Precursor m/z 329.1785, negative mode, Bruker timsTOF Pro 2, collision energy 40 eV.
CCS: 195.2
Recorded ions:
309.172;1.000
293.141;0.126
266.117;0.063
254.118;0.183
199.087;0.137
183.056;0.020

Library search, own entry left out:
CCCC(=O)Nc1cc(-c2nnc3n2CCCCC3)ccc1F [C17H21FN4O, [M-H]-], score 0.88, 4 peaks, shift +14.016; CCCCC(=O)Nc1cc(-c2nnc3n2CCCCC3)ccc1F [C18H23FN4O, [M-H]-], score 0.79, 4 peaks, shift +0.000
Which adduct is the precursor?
[M-H]-
Neutral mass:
330.1856
Suggest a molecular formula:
C18H23FN4O
Hydrogen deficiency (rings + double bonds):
9
Any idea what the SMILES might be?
CC(C)CC(=O)Nc1cc(-c2nnc3n2CCCCC3)ccc1F
Annotated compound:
N-(2-fluoro-5-{5H,6H,7H,8H,9H-[1,2,4]triazolo[4,3-a]azepin-3-yl}phenyl)-3-methylbutanamide
